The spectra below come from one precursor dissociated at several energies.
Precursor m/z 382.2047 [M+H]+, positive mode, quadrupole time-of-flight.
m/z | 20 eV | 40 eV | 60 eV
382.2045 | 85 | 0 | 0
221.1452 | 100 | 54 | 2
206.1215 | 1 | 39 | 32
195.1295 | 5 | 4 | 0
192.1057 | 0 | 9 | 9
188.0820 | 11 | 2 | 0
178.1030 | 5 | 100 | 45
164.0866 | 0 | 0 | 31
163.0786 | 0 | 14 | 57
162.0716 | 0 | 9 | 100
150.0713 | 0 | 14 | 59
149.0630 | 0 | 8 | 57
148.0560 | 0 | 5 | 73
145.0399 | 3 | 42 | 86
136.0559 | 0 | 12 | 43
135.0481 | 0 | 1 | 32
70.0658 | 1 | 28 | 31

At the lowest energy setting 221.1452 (C13H18FN2+) is the base peak; at the highest, 162.0716 (C10H9FN+) is.
1. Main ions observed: 221.1452 C13H18FN2+; 206.1215 C12H15FN2+; 188.0820 C10H10N3O+; 178.1030 C11H13FN+; 164.0866 C10H11FN+; 163.0786 C10H10FN+; 162.0716 C10H9FN+; 150.0713 C9H9FN+
2. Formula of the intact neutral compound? C21H24FN5O
3. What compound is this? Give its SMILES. CC(NC(=O)c1n[nH]c2ccccc12)c1cc(F)ccc1N1CCN(C)CC1
